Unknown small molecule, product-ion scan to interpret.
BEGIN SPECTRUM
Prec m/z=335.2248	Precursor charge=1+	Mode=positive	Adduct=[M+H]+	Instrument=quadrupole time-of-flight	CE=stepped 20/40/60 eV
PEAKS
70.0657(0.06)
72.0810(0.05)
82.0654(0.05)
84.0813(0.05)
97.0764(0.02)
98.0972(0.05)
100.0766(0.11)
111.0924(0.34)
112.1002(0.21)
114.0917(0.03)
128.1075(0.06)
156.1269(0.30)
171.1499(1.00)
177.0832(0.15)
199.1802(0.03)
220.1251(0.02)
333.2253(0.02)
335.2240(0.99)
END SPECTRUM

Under [M+H]+, neutral M equals 335.2248 - 1.0073 = 334.2175 Da.
The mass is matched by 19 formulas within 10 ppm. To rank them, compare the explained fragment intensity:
C18H27FN4O +1.9 ppm, 99%
C13H30N6O2S +7.3 ppm, 99%
C10H26N10O3 -4.2 ppm, 92%
Both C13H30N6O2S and C18H27FN4O rationalize the MS/MS pattern to the same extent, and the correct formula is C18H27FN4O (+1.9 ppm, RDBE 7).
Fragments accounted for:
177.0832 C10H10FN2+, loss of C8H18N2O
171.1499 C9H19N2O+, loss of C9H9FN2
156.1269 C8H16N2O+, loss of C10H12FN2
112.1002 C6H12N2+, loss of C12H16FN2O
111.0924 C6H11N2+, loss of C12H17FN2O
Assign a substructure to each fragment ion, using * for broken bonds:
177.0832 *Cc1nc2cc(F)ccc2n1CC
171.1499 *CN1CCN(CC(C)O)C(C)C1
156.1269 *N1CCN(CC(C)O)C(C)C1
The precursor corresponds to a C18H27FN4O species with structure CCn1c(CN2CCN(CC(C)O)C(C)C2)nc2cc(F)ccc21.
